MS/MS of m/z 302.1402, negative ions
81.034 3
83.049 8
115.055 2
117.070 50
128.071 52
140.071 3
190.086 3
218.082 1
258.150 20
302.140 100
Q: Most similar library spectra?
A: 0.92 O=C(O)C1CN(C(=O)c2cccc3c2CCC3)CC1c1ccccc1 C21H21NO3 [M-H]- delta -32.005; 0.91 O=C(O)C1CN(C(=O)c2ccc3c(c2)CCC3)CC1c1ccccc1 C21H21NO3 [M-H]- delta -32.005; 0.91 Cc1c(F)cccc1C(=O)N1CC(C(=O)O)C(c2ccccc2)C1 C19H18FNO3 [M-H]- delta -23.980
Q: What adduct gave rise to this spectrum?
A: [M-H]-
Q: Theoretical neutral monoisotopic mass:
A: 303.1471
Q: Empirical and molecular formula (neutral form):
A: C17H21NO4
Q: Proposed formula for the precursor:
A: C17H20NO4-
Q: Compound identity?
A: rac-(3R,4S)-1-(1-hydroxycyclopentanecarbonyl)-4-phenylpyrrolidine-3-carboxylic acid
Q: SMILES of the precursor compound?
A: O=C(O)C1CN(C(=O)C2(O)CCCC2)CC1c1ccccc1
Q: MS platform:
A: Bruker timsTOF Pro 2
Q: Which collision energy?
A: 20/40/60 eV combined
Q: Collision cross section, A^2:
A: 174.7
